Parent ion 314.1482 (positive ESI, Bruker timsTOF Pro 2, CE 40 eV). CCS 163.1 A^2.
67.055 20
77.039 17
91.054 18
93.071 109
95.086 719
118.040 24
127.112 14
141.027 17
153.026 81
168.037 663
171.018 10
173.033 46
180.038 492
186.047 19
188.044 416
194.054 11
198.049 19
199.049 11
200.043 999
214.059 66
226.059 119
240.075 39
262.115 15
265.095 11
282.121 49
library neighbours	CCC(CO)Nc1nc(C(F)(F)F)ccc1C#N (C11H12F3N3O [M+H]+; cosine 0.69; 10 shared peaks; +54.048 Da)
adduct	[M+H]+
candidate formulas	C10H24FN5OS2 (+0.9 ppm), C15H18F3N3O (+2.3 ppm), C12H20ClN7O (-2.8 ppm), C14H23ClF3NO (-3.5 ppm), C15H21F2N3S (-4.8 ppm); 34 CHNOPSFCl formulas within 10 ppm
formula	C15H18F3N3O
smiles	C1CCCCC(Nc2nc(C(F)(F)F)ccc2C#N)C1OC
